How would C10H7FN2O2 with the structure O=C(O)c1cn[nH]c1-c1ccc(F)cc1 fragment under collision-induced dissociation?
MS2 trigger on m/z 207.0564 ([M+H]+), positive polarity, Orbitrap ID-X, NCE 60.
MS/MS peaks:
40.0182 5
75.0229 5 C6H3+
83.0291 4
89.0385 4
95.0293 5 C6H4F+
96.0369 4 C6H5F+
107.0291 30
109.0448 19 C7H6F+
113.0396 27
116.0495 4
122.0400 18
123.0352 29
133.0448 20
134.0400 100
136.0558 3
146.0400 7 C9H5FN+
148.0192 6
152.0506 4
162.0349 75
189.0459 17 C10H6FN2O+
